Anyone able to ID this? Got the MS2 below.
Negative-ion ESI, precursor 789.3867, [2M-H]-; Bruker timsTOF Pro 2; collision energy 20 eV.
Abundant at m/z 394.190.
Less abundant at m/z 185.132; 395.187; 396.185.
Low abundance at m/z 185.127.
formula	C20H30ClN3O3
smiles	CC(C)C(NC(=O)N1CCCC(N(C)CC(=O)O)CC1)c1ccccc1Cl
